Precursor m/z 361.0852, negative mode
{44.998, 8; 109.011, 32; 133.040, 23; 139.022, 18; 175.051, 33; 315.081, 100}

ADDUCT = [M+HCOO]-
FORMULA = C16H16N2O3S
FRAGMENTS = 175.051 C9H7N2O2-; 133.040 C7H5N2O-; 109.011 C6H5S-
SMILES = CC(=O)Nc1cccc(NC(=O)c2cc3c(s2)CCOC3)c1
INSTRUMENT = Orbitrap ID-X
COLLISION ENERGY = stepped or merged NCE 15/20/60
